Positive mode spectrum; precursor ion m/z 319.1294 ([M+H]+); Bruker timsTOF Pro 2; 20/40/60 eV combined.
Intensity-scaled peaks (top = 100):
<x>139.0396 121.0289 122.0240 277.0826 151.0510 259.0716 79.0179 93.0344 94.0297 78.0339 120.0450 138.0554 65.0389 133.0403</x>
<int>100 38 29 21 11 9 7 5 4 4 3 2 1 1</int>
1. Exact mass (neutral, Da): 318.1216
2. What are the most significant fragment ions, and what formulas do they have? 277.0826 C13H13N2O5+; 151.0510 C7H7N2O2+; 139.0396 C7H7O3+; 122.0240 C6H4NO2+; 121.0289 C7H5O2+
3. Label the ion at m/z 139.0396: C7H7O3+
4. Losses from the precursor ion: C3H6 (propene) to 277.0826
5. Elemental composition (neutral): C16H18N2O5
6. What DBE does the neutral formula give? 9
7. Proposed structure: Cc1oc(CNC(=O)c2ccc(OC(C)C)nc2)cc1C(=O)O
8. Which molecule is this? 2-methyl-5-({[6-(propan-2-yloxy)pyridin-3-yl]formamido}methyl)furan-3-carboxylic acid
